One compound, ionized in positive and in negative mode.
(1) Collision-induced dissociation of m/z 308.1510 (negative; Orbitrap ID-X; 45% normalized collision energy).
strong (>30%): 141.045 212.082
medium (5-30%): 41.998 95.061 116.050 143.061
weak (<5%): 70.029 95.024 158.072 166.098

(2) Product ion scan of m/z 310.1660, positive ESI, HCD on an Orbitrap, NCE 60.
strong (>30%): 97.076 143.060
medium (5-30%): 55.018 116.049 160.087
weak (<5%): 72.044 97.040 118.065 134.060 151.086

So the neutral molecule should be 309.1583 from 308.1510 as [M-H]-; 309.1587 from 310.1660 as [M+H]+.
FORMULA: C17H19N5O
FRAGMENTS: from the [M+H]+ precursor, 160.087 C9H10N3+; 143.060 C9H7N2+; 116.049 C8H6N+; 97.076 C5H9N2+; 55.018 C3H3O+
SMILES: Cc1cc(C)n(CCC(=O)NN=Cc2c[nH]c3ccccc23)n1
